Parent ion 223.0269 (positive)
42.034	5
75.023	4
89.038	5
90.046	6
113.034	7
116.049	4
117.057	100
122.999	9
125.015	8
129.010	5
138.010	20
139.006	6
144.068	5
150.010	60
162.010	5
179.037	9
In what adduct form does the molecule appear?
[M+H]+
Formula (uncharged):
C10H7ClN2O2
Any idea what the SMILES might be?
O=C(O)c1cncn1-c1ccccc1Cl
Which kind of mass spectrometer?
Orbitrap ID-X
Energy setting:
NCE 60%
